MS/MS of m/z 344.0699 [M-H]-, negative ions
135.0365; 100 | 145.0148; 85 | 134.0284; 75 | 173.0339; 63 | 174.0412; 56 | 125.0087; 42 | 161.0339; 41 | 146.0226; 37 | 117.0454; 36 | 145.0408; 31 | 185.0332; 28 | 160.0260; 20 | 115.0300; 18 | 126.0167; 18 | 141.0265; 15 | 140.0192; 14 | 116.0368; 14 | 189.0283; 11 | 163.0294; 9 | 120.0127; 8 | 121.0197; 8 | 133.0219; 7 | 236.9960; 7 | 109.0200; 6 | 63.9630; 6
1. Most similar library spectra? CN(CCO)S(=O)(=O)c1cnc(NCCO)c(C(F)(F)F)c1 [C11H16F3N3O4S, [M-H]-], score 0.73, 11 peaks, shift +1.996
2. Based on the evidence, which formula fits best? C11H15F4N3O3S
3. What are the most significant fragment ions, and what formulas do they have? 185.0332 C8H4F3N2-, 146.0226 C6H3F3N-, 125.0087 C3H6FO2S-, 117.0454 C7H5N2-, 115.0300 C7H3N2-
4. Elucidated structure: O=S(=O)(NCCCF)c1cnc(NCCO)c(C(F)(F)F)c1
5. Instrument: Bruker timsTOF Pro 2
6. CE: 60 eV
7. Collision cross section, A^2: 170.5
